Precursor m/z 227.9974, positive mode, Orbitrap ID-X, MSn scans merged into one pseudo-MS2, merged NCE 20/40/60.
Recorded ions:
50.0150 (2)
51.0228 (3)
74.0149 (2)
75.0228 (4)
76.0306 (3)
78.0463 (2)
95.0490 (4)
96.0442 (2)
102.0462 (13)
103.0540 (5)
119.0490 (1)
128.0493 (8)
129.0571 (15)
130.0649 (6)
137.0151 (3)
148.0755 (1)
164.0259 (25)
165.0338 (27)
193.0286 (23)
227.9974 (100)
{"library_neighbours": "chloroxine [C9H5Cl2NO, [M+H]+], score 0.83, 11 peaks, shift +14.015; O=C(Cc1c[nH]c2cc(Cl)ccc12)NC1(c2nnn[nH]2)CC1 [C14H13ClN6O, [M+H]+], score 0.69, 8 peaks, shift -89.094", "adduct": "[M+H]+", "candidate_formulas": "C8H3ClFN3O2 (+1.5 ppm), C10H7Cl2NO (-1.5 ppm), C7H3FN3O3P (+2.3 ppm); 6 CHNOPSFCl formulas within 5 ppm", "formula": "C10H7Cl2NO", "fragments": "193.0286 C10H8ClNO+; 165.0338 C9H8ClN+; 164.0259 C9H7ClN+; 129.0571 C9H7N+; 128.0493 C9H6N+", "class": "Organoheterocyclic compounds > Quinolines and derivatives > Haloquinolines", "smiles": "c1(C)ccc2c(Cl)cc(Cl)c(O)c2n1", "name": "Chlorquinaldol"}
